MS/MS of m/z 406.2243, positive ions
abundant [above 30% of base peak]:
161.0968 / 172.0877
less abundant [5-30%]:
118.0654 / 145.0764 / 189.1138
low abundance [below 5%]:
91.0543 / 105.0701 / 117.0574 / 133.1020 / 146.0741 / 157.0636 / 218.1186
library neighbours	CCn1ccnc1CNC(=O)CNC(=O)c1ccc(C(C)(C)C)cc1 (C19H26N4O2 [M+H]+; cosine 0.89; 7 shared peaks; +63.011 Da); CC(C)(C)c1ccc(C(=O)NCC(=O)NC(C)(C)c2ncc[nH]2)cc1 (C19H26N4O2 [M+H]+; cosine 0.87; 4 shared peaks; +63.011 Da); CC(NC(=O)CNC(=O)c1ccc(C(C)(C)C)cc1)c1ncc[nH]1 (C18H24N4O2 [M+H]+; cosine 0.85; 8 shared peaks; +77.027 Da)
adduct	[M+H]+
neutral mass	405.2165
formula	C23H27N5O2
rdbe	13
smiles	CC(NC(=O)CNC(=O)c1ccc(C(C)(C)C)cc1)c1ccc(-n2cncn2)cc1
instrument	Bruker timsTOF Pro 2
collision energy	40 eV
ccs	210.9
